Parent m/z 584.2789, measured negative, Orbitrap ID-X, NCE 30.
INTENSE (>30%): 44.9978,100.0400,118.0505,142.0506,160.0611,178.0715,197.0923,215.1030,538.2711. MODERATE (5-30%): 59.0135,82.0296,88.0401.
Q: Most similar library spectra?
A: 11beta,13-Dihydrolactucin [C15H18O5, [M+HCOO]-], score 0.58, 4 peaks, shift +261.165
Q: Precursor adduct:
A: [M+HCOO]-
Q: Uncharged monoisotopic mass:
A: 539.2803
Q: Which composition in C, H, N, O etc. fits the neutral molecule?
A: C21H41N5O11
Q: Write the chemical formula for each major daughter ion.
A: 538.2711 C21H40N5O11-; 215.1030 C9H15N2O4-; 178.0715 C6H12NO5-; 160.0611 C6H10NO4-; 44.9978 CHO2-
Q: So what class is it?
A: Carbohydrates and carbohydrate conjugates
Q: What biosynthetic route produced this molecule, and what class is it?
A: Carbohydrates; Polyols; Amino cyclitols
Q: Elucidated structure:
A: CNC1C(OC2OC(CO)C(N)C(O)C2O)OC2CC(N)C(OC3C(N)CC(N)C(O)C3O)OC2C1O
Q: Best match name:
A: apramycin
Q: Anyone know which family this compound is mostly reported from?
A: Streptomycetaceae
